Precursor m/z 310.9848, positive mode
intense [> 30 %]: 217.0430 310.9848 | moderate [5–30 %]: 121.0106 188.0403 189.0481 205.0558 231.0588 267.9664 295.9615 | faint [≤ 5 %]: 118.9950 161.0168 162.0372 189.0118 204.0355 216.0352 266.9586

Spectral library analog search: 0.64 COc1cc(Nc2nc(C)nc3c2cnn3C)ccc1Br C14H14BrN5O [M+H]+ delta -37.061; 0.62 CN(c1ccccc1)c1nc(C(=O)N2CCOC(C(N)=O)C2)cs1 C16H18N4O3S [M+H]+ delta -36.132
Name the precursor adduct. [M+H]+
MolecularFormula: C12H11BrN2OS
Formula, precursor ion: C12H12BrN2OS+
Write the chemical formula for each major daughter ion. 295.9615 C11H9BrN2OS+, 267.9664 C10H9BrN2S+, 266.9586 C10H8BrN2S+, 231.0588 C12H11N2OS+, 217.0430 C11H9N2OS+, 189.0481 C10H9N2S+, 188.0403 C10H8N2S+
So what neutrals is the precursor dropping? CH3 (a methyl radical) to 295.9615; BrH (hydrogen bromide) to 231.0588
Annotated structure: COc1ccc(C2=CSC3=NCCN23)cc1Br
Which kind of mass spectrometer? Orbitrap ID-X, MSn scans merged into one pseudo-MS2
Collision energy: NCE 20/40/60 merged
